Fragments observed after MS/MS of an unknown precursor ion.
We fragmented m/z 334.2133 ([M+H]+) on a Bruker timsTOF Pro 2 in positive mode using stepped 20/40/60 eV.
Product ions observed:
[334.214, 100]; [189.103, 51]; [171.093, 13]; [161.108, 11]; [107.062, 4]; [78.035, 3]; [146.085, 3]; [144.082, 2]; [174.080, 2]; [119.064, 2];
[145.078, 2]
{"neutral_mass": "333.2052", "precursor_ion": "C18H28N3O3+", "fragments": "189.103 C11H13N2O+, 171.093 C11H11N2+, 161.108 C10H13N2+, 107.062 C6H7N2+", "formula": "C18H27N3O3", "rdbe": "7", "groups": "amide, alcohol, aniline nitrogen, pyridine, pyrrolidine", "smiles": "CC1CN(c2ccccn2)CC1C(=O)NCC1(CO)CCOCC1"}
